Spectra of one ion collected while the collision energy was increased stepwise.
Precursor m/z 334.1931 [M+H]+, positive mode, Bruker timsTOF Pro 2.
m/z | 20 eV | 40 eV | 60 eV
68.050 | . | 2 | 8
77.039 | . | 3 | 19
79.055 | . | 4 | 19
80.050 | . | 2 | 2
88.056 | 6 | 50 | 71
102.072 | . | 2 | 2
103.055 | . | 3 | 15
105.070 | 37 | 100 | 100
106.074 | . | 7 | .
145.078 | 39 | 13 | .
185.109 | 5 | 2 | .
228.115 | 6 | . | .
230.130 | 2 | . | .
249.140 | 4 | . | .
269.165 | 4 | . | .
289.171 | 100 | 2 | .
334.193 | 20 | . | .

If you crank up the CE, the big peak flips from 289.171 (C17H22FN2O+) to 105.070 (C8H9+).
For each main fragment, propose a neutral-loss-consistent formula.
289.171 C17H22FN2O+; 145.078 C6H10FN2O+; 105.070 C8H9+; 103.055 C8H7+; 88.056 C4H7FN+; 79.055 C6H7+; 77.039 C6H5+
State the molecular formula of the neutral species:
C18H24FN3O2
Tentative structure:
Cc1ccc(CN(C(=O)CN2CC(F)CC2C(N)=O)C2CC2)cc1
